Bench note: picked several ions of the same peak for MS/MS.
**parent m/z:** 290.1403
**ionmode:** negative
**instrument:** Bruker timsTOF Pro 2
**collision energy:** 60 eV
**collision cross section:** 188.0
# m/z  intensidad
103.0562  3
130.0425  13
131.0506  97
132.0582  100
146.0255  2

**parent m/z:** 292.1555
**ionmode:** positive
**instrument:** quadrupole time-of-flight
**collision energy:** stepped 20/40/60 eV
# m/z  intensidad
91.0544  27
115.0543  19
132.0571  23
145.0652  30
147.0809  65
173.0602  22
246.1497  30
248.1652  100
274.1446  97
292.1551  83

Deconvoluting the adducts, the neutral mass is 291.1476 from 290.1403 as [M-H]-, 291.1482 from 292.1555 as [M+H]+.
Question: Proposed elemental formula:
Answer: C16H21NO4
Question: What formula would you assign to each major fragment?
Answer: from the [M-H]- precursor, 132.0582 C9H8O-, 131.0506 C9H7O-, 130.0425 C9H6O-
Question: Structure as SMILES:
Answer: O=C(O)C1CC(=O)N(CCCC)C1c1ccc(OC)cc1
Question: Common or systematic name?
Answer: 1-butyl-2-(4-methoxyphenyl)-5-oxopyrrolidine-3-carboxylic acid
